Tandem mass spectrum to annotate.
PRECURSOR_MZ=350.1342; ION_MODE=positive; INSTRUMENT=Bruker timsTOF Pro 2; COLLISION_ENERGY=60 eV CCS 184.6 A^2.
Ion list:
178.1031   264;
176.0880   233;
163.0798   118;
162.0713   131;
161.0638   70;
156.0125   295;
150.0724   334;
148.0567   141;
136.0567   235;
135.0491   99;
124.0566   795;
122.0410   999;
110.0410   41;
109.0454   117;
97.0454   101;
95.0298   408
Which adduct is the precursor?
[M+H]+
Neutral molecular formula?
C17H20FN3O2S
Structure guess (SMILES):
COCc1nc(C(=O)NC2CCN(c3ccc(F)cc3)CC2)cs1
